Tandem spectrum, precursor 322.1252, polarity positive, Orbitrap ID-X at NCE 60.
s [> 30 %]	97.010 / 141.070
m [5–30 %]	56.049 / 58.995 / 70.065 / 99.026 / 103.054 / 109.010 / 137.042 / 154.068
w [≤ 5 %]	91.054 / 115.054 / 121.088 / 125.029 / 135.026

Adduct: [M+H]+
Neutral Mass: 321.1187
Precursor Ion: C20H20NOS+
Formula: C20H19NOS
Rdbe: 12
Groups: amide, benzene ring, thiophene
Smiles: O=C(Cc1cccc2ccccc12)NCC1(c2ccsc2)CC1
Name: 2-(naphthalen-1-yl)-N-{[1-(thiophen-3-yl)cyclopropyl]methyl}acetamide
